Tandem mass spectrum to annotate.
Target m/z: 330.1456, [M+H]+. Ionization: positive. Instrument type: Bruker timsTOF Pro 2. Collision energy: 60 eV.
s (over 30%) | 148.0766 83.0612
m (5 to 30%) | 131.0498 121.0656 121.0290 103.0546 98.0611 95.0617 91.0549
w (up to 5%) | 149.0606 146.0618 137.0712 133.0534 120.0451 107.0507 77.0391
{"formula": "C17H19N3O4", "smiles": "c1c(C)cnn1CCC(=O)N1CCOc2ccccc2C1C(=O)O", "name": "4-[3-(4-methyl-1H-pyrazol-1-yl)propanoyl]-2,3,4,5-tetrahydro-1,4-benzoxazepine-5-carboxylic acid"}
